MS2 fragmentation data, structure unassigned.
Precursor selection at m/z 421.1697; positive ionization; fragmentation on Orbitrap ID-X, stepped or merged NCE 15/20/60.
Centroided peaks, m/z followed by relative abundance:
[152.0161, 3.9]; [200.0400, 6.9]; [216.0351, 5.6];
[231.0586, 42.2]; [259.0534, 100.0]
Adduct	[M+H]+
Neutral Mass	420.1620
Precursor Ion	C23H25N4O2S+
Fragments	259.0534 C13H11N2O2S+; 231.0586 C12H11N2OS+; 200.0400 C11H8N2S+
Formula	C23H24N4O2S
Rdbe	14
Groups	amide, methoxy, aniline nitrogen, thioether, benzene ring, piperazine
Smiles	COc1ccccc1-c1ccc(SCC(=O)N2CCN(c3ccccc3)CC2)nn1
